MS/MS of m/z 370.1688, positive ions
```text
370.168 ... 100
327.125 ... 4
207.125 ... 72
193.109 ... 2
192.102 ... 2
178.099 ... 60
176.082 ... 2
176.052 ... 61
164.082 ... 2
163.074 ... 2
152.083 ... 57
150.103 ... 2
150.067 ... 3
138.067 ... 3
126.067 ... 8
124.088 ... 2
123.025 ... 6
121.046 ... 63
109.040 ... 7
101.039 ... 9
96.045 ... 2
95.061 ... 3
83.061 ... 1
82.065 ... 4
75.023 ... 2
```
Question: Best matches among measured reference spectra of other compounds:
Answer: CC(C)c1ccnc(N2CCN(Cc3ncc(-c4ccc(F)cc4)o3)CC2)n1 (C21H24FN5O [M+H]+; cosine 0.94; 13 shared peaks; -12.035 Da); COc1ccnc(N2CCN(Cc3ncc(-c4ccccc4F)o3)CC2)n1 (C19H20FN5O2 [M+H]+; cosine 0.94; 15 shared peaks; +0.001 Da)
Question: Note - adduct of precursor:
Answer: [M+H]+
Question: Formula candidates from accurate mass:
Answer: C15H28FNO6S (-1.7 ppm), C12H25F5N3O2P (+2.9 ppm), C11H22ClF2N9O (+3.1 ppm), C14H26F2N3O4P (-3.7 ppm), C19H20FN5O2 (+3.8 ppm); 59 CHNOPSFCl formulas within 10 ppm
Question: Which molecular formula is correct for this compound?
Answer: C19H20FN5O2
Question: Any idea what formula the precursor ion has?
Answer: C19H21FN5O2+
Question: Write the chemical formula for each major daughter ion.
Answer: 327.125 C17H16FN4O2+; 176.052 C10H7FNO+; 109.040 C5H5N2O+; 82.065 C5H8N+
Question: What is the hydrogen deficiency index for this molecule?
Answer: 12
Question: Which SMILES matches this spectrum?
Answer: COc1ccnc(N2CCN(Cc3ncc(-c4ccc(F)cc4)o3)CC2)n1
Question: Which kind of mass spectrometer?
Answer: Bruker timsTOF Pro 2
Question: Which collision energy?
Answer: stepped 20/40/60 eV
Question: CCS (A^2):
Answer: 194.8
